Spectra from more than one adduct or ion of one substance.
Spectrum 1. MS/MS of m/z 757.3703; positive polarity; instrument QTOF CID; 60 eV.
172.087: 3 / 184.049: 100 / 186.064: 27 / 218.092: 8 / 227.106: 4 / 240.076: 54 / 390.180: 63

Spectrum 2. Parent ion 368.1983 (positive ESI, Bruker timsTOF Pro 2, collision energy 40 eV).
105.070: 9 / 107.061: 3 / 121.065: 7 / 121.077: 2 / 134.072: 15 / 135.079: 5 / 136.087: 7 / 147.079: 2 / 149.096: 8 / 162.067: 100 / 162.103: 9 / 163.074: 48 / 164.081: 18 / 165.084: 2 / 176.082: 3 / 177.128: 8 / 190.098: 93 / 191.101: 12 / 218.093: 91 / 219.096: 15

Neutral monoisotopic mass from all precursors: 367.1905 from 757.3703 as [2M+Na]+; 367.1910 from 368.1983 as [M+H]+.
Formula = C21H25N3O3
Fragments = from the [2M+Na]+ precursor, 240.076 C11H11N3NaO2+; 218.092 C11H12N3O2+; 186.064 C8H9N3NaO+; 184.049 C8H7N3NaO+; 172.087 C10H10N3+
Smiles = Cc1ccc(C(C)C)c(OC(C)C(=O)N2CC(=O)Nc3c(C)ccnc32)c1
